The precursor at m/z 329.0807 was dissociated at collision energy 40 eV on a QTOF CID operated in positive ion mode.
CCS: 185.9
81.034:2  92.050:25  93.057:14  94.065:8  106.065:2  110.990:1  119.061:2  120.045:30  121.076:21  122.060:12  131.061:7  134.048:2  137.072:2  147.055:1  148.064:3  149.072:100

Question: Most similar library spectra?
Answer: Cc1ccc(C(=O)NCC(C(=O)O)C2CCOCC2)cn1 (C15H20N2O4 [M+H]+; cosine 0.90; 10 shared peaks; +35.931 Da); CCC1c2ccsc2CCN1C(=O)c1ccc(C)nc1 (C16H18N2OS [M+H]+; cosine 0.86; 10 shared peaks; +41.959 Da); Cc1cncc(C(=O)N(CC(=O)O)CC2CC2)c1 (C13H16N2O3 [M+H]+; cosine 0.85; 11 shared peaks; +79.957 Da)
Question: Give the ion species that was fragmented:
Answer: [M+H]+
Question: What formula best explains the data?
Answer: C16H13ClN4O2
Question: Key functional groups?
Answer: amide; benzene ring; pyridine; aryl chloride
Question: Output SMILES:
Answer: Cc1ccc(C(=O)NCc2nc(-c3cccc(Cl)c3)no2)cn1
Question: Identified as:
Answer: N-{[3-(3-chlorophenyl)-1,2,4-oxadiazol-5-yl]methyl}-6-methylpyridine-3-carboxamide
